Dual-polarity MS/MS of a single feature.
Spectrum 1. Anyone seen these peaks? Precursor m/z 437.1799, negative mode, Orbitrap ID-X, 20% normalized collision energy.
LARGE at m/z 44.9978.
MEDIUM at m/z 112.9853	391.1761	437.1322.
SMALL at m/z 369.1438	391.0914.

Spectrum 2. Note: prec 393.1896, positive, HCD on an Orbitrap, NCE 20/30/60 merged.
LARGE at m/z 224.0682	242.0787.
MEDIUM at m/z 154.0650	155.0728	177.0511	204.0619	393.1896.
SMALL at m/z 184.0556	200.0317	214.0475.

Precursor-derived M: 392.1817 from 437.1799 as [M+HCOO]-; 392.1823 from 393.1896 as [M+H]+.
Q: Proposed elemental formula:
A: C20H23F3N4O
Q: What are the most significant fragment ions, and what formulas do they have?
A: from the [M+HCOO]- precursor, 391.1761 C20H22F3N4O-
Q: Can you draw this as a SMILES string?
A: O=C(c1ccc(C(F)(F)F)cc1N1CCCC1)N1CCC(c2cn[nH]c2)CC1
